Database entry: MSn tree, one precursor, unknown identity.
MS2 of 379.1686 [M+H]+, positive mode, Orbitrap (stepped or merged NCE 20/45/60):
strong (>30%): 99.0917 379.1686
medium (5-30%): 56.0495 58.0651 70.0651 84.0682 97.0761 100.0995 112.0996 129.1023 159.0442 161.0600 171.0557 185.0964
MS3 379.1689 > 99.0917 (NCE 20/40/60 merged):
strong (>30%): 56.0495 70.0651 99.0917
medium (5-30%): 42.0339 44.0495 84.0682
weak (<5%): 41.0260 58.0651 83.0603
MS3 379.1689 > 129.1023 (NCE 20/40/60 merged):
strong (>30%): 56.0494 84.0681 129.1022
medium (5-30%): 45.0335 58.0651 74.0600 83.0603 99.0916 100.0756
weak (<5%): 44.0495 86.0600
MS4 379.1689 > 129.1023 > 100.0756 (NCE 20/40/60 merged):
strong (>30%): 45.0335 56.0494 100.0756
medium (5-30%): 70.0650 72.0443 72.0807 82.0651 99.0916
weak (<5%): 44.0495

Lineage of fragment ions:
C19H27N2O4S+ -(C14H16O4S)-> C5H11N2+
C19H27N2O4S+ -(C13H14O3S)-> C6H13N2O+ -(CH3N)-> C5H10NO+
Question: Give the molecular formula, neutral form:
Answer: C19H26N2O4S
Question: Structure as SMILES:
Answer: CCCOc1ccc2cc(S(=O)(=O)N3CCN(CCO)CC3)ccc2c1
